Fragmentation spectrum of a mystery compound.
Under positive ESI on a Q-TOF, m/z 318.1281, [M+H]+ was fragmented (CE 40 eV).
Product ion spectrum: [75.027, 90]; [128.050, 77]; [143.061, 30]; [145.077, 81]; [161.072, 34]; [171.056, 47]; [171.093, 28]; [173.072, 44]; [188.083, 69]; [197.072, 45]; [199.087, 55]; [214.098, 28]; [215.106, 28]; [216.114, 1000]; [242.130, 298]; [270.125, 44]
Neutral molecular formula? C16H19N3O2S. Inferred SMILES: CCNC(=O)c1cc(NC(=O)C(C)SC)nc2ccccc12.
